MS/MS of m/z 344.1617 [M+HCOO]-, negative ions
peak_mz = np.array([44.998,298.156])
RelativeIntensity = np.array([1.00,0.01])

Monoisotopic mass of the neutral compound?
299.1634
Formula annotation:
C17H21N3O2
What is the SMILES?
CC1(NC(=O)Cc2cnn(-c3ccccc3)c2)CCOCC1
Instrument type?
Orbitrap ID-X
Which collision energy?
stepped or merged NCE 15/20/60
